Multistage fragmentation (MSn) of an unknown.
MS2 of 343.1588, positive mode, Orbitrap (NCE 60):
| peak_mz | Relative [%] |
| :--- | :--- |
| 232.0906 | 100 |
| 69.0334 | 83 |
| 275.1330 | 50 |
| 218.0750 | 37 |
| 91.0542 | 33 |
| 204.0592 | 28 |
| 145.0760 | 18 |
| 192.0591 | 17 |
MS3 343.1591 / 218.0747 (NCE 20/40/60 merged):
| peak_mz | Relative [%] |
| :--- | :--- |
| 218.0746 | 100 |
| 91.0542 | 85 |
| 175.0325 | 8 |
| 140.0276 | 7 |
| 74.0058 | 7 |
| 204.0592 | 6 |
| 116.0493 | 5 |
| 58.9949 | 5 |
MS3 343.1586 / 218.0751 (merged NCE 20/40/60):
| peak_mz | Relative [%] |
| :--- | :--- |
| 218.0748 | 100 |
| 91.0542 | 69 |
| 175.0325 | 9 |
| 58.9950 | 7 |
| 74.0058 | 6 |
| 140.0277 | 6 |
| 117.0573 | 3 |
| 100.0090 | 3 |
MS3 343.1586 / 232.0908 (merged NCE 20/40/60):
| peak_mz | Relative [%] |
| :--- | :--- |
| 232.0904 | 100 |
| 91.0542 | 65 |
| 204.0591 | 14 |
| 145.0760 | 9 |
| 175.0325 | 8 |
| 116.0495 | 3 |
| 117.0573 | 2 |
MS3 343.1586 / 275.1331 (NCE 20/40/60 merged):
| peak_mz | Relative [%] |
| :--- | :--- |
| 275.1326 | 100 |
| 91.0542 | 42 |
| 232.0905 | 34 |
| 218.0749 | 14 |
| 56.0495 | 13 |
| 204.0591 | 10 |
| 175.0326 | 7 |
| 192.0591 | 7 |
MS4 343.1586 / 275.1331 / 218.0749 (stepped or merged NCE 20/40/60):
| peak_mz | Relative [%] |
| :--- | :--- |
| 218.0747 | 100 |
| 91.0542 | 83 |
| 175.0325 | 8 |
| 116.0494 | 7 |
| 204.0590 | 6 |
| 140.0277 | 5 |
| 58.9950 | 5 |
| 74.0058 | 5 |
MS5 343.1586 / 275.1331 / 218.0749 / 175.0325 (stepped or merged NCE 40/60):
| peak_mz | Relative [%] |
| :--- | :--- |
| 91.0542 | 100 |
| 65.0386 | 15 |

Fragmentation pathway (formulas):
C18H23N4OS+, minus C7H11NO gives C11H12N3S+
C18H23N4OS+, minus C7H11NO gives C11H12N3S+
C18H23N4OS+, minus C6H9NO gives C12H14N3S+
C18H23N4OS+, minus C4H4O gives C14H19N4S+, minus C3H7N gives C11H12N3S+, minus C2H5N gives C9H7N2S+
Question: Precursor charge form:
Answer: [M+H]+
Question: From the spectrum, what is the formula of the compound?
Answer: C18H22N4OS
Question: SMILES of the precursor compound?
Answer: O=C(C1CC1)N1CCCN(c2nnc(Cc3ccccc3)s2)CC1
